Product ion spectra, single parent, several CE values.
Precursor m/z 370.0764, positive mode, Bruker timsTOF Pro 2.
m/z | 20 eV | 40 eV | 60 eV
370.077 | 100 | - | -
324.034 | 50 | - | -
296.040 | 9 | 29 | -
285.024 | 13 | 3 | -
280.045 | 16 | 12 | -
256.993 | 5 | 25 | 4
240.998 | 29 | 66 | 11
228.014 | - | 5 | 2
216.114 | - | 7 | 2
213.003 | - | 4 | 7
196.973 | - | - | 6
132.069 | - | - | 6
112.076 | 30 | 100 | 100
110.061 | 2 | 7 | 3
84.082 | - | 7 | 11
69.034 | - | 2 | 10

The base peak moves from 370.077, C15H21BrN3O3+, at the lowest energy to 112.076, C6H10NO+, at the highest.
1. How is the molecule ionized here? [M+H]+
2. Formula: C15H20BrN3O3
3. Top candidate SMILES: CCOC(=O)c1nc(N(C)CCN2CCCC2=O)ccc1Br
